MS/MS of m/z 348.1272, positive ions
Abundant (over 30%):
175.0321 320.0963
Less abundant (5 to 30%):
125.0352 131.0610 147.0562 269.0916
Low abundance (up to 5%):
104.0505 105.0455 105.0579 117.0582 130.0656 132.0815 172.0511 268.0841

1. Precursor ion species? [M+H]+
2. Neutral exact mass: 347.1194
3. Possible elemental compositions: C16H15F2N5O2 (+1.6 ppm), C19H17N5S (-1.6 ppm), C12H21ClF3N3O3 (-7.0 ppm); 71 CHNOPSFCl formulas within 10 ppm
4. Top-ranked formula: C16H15F2N5O2
5. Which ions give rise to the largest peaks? 320.0963 C14H12F2N5O2+, 131.0610 C5H8FN2O+
6. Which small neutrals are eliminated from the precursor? C2H4 (ethylene) to 320.0963
7. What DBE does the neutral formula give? 11
8. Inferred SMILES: Cn1nc(-c2nc(C3(c4ccncc4)CCC3)no2)cc1OC(F)F
9. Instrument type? Bruker timsTOF Pro 2
10. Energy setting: 40 eV
11. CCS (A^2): 188.5
